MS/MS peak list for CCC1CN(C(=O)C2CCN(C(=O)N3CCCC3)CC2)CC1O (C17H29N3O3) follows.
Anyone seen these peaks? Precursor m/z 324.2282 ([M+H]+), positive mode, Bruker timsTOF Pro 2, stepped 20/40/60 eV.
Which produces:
67.055:3[C5H7+] 79.054:3[C6H7+] 81.070:7[C6H9+] 86.024:3[C3H4NO2+] 98.060:16[C5H8NO+] 98.097:12[C6H12N+] 110.061:4[C6H8NO+] 112.076:5[C6H10NO+] 116.107:11[C6H14NO+] 142.087:18[C7H12NO2+] 209.129:5[C11H17N2O2+] 209.165:13[C12H21N2O+] 210.149:47[C12H20NO2+] 225.160:3[C12H21N2O2+] 253.155:100[C13H21N2O3+] 324.229:72[C17H30N3O3+]
